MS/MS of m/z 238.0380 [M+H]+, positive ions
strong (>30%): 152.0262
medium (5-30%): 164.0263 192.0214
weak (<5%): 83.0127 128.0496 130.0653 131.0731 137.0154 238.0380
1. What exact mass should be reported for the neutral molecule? 237.0305
2. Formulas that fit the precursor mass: C7H11NO6S (+0.1 ppm), C10H8ClN3O2 (+0.9 ppm), C9H8N3O3P (+1.7 ppm); 10 CHNOPSFCl formulas within 5 ppm
3. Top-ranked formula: C10H8ClN3O2
4. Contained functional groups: carboxylic acid; benzene ring; aryl chloride
5. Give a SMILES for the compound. Cc1c(C(=O)O)nnn1-c1ccccc1Cl
6. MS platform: Orbitrap ID-X
7. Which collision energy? NCE 30%
